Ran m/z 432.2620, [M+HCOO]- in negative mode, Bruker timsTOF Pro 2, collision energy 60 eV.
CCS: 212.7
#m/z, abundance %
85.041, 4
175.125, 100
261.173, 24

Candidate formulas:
C12H35FN9O2P (+0.7 ppm), C21H33N5O2 (+1.0 ppm), C20H38ClN3O2 (-3.8 ppm), C20H37NO6 (+4.4 ppm), C21H38FNO2S (+7.9 ppm); 20 CHNOPSFCl formulas within 10 ppm
What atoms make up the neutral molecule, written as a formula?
C21H33N5O2
Fragment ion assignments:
261.173 C14H21N4O-; 175.125 C11H15N2-; 85.041 C3H5N2O-
Suggested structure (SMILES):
CC1CCCN(c2cc(C(=O)NCCNC(=O)NC3CCCCC3)ccn2)C1
Compound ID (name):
N-{2-[(cyclohexylcarbamoyl)amino]ethyl}-2-(3-methylpiperidin-1-yl)pyridine-4-carboxamide
